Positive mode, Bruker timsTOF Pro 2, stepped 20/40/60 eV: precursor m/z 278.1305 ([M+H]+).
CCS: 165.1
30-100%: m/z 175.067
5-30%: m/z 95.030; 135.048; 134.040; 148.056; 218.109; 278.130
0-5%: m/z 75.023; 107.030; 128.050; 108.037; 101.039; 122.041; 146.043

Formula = C14H16FN3O2
Smiles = CN(CCC(=O)O)Cc1ccn(-c2cccc(F)c2)n1
Name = 3-({[1-(3-fluorophenyl)-1H-pyrazol-3-yl]methyl}(methyl)amino)propanoic acid
